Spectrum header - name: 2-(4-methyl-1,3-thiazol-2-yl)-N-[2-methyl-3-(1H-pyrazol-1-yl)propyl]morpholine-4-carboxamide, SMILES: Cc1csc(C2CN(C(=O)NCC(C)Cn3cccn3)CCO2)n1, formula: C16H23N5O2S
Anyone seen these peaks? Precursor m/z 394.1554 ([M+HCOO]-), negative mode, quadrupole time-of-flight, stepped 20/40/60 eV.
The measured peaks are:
**weak (≤ 5 %)** 84.047 [C4H6NO-]
**medium (5–30 %)** 66.035 [C4H4N-] / 207.127 / 327.133
**strong (> 30 %)** 98.007 [C4H4NS-] / 140.017 [C6H6NOS-] / 183.061 [C8H11N2OS-] / 348.148 [C16H22N5O2S-]
CCS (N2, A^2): 199.8
